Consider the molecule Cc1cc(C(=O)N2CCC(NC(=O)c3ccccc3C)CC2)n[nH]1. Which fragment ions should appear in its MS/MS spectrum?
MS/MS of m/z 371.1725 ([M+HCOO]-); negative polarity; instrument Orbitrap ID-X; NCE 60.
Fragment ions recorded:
41.9981 999 CNO-
44.9978 655
81.0454 121 C4H5N2-
91.0550 131 C7H7-
124.0514 177 C5H6N3O-
133.0657 88 C9H9O-
134.0610 262 C8H8NO-
217.1348 231 C13H17N2O-
